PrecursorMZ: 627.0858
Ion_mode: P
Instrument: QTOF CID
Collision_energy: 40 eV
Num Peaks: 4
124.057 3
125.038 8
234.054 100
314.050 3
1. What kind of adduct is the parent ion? [2M+H]+
2. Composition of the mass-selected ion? C22H23F8N2O6S2+
3. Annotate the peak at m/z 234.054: C10H8F4NO+
4. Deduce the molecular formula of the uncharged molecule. C11H11F4NO3S
5. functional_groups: amide; sulfone; benzene ring; trifluoromethyl; aryl fluoride
6. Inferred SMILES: CS(=O)(=O)Cc1ccc(NC(=O)CC(F)(F)F)cc1F
